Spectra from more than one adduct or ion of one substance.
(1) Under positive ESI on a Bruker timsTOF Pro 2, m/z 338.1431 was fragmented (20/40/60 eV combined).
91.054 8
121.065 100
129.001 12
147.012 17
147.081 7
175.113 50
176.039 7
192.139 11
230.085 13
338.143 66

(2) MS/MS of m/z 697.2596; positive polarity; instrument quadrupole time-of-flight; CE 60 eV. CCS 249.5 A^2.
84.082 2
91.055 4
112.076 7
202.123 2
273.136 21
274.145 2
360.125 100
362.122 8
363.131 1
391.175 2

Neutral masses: 337.1358 from 338.1431 as [M+H]+, 337.1352 from 697.2596 as [2M+Na]+.
Q: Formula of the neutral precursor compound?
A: C17H23NO4S
Q: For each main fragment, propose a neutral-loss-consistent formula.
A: from the [M+H]+ precursor, 230.085 C10H16NO3S+; 175.113 C12H15O+; 147.012 C5H7O3S+; 129.001 C5H5O2S+; 121.065 C8H9O+
Q: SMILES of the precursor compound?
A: C(=O)(C1CCS(=O)(=O)C1)N1CCCC1Cc1ccc(OC)cc1
Q: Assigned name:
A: 3-{2-[(4-methoxyphenyl)methyl]pyrrolidine-1-carbonyl}-1lambda6-thiolane-1,1-dione
